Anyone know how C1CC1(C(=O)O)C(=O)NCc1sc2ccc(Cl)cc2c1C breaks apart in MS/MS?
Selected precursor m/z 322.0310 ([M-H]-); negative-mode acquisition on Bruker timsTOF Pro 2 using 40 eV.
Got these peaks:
83.051 4
84.046 58
108.046 4
110.061 6
168.989 4
180.988 100
